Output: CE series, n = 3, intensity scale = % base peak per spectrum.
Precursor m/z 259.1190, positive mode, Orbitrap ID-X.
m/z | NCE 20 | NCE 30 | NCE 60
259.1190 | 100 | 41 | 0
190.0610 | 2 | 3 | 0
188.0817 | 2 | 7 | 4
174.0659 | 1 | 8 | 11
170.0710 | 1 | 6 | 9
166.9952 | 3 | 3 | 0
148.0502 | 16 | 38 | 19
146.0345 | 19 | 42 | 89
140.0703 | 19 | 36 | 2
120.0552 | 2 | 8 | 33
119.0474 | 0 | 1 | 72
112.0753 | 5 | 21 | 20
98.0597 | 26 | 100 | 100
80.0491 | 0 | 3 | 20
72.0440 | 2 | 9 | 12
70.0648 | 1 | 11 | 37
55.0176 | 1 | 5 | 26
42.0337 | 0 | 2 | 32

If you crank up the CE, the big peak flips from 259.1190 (C13H15N4O2+) to 98.0597 (C5H8NO+).
- Which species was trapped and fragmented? [M+H]+
- Fragmentation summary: 174.0659 C9H8N3O+; 148.0502 C7H6N3O+; 146.0345 C7H4N3O+; 140.0703 C7H10NO2+; 120.0552 C6H6N3+; 119.0474 C6H5N3+; 112.0753 C6H10NO+; 98.0597 C5H8NO+
- Molecular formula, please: C13H14N4O2
- Canonical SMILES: O=C(c1cnn2ccncc12)N1CCOCC12CC2
